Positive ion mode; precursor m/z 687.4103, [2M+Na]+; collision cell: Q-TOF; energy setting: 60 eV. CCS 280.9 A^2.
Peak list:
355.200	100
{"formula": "C19H28N2O3", "fragments": "355.200 C19H28N2NaO3+", "rdbe": "7"}
